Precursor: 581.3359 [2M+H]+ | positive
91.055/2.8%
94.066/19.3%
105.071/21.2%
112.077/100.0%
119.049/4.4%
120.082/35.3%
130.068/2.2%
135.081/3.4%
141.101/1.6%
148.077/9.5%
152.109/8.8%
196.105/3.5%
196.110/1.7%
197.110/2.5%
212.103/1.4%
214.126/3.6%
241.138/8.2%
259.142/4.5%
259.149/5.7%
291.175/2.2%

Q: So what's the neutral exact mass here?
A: 290.1630
Q: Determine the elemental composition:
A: C16H22N2O3
Q: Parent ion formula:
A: C32H45N4O6+
Q: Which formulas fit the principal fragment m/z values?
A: 148.077 C9H10NO+; 120.082 C8H10N+; 112.077 C6H10NO+; 105.071 C8H9+; 94.066 C6H8N+
Q: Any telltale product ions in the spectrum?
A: 91.055 = benzyl/tropylium
Q: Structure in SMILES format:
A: COCc1ccccc1CNC(=O)C1CC2OCCC2N1
Q: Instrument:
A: Bruker timsTOF Pro 2
Q: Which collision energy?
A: 60 eV
Q: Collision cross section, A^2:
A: 232.7
